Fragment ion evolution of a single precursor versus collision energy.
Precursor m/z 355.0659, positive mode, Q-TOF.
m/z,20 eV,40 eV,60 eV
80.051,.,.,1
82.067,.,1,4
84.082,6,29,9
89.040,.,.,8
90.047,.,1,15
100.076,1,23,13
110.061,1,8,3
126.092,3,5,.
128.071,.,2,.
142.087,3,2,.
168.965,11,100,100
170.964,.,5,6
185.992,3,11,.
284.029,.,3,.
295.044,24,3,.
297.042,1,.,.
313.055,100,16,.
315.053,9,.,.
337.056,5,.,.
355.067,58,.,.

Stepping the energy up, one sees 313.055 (C13H18BrN2O2+) lose its lead to 168.965 (C7H6Br+).
Question: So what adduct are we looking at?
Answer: [M+H]+
Question: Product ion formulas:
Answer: 313.055 C13H18BrN2O2+; 295.044 C13H16BrN2O+; 185.992 C7H9BrN+; 168.965 C7H6Br+; 100.076 C5H10NO+; 90.047 C7H6+; 84.082 C5H10N+
Question: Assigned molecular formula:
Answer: C15H19BrN2O3
Question: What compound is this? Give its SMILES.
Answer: CC(=O)N1CCCC(O)(C(=O)NCc2ccccc2Br)C1
Question: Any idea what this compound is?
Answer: 1-acetyl-N-[(2-bromophenyl)methyl]-3-hydroxypiperidine-3-carboxamide
